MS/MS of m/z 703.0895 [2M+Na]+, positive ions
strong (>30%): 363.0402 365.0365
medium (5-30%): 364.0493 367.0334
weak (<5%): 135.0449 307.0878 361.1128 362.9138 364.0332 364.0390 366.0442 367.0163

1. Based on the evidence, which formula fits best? C14H14Cl2N4O2
2. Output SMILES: N1(C(=O)Cn2ncn(C)c2=O)CCCc2ccc(Cl)c(Cl)c21
3. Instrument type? Bruker timsTOF Pro 2
4. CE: 60 eV
5. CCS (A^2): 238.9
